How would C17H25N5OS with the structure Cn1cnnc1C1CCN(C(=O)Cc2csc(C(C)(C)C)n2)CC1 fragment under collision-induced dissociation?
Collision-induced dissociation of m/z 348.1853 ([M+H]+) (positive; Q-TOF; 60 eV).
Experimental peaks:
'70.995' '18'
'80.049' '5'
'82.065' '57'
'84.055' '29'
'84.080' '5'
'98.006' '83'
'109.076' '18'
'112.021' '5'
'122.071' '5'
'124.087' '7'
'126.001' '6'
'134.071' '5'
'150.103' '55'
'152.017' '7'
'154.069' '39'
'165.113' '16'
'166.033' '5'
'167.040' '27'
'167.130' '100'
'182.064' '41'
